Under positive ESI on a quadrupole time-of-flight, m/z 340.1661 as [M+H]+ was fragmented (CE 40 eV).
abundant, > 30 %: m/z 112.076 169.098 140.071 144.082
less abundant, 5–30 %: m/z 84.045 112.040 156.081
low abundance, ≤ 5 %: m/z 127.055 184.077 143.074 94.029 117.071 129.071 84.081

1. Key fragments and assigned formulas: 169.098 C8H13N2O2+, 140.071 C7H10NO2+, 112.076 C6H10NO+
2. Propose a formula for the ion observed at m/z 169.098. C8H13N2O2+
3. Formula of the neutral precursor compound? C19H21N3O3
4. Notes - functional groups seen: amide, lactam, benzene ring
5. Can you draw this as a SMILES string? CCN1CC(C(=O)NCC(=O)Nc2cccc3ccccc23)CC1=O
